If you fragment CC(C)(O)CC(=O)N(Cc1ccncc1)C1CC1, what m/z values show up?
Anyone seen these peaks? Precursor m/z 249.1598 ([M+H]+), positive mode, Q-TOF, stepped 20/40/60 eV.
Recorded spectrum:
mz 67.042, intensity 0.02, annotation C4H5N+
mz 79.042, intensity 0.11, annotation C5H5N+
mz 80.049, intensity 0.20, annotation C5H6N+
mz 83.049, intensity 0.05, annotation C5H7O+
mz 92.050, intensity 0.19, annotation C6H6N+
mz 93.058, intensity 0.75, annotation C6H7N+
mz 104.050, intensity 0.03, annotation C7H6N+
mz 106.065, intensity 0.22, annotation C7H8N+
mz 117.058, intensity 0.02, annotation C8H7N+
mz 119.061, intensity 0.46, annotation C7H7N2+
mz 120.045, intensity 0.04, annotation C7H6NO+
mz 120.081, intensity 0.09, annotation C8H10N+
mz 132.081, intensity 0.03, annotation C9H10N+
mz 133.077, intensity 0.13, annotation C8H9N2+
mz 147.092, intensity 0.18, annotation C9H11N2+
mz 148.100, intensity 0.17, annotation C9H12N2+
mz 149.108, intensity 0.57, annotation C9H13N2+
mz 191.118, intensity 0.20, annotation C11H15N2O+
mz 231.150, intensity 0.33, annotation C14H19N2O+
mz 249.160, intensity 1.00, annotation C14H21N2O2+
Ion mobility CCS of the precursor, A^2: 159.7
